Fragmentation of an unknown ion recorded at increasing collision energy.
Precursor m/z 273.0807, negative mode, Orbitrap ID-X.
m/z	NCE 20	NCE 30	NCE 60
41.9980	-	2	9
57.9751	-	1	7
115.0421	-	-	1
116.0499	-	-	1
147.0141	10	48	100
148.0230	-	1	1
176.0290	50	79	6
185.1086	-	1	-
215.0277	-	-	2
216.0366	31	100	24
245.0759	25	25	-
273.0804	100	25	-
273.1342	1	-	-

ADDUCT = [M-H]-
FORMULA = C13H14N4OS
SMILES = O=C(Nc1snnc1-c1ccccc1)C1CCCN1
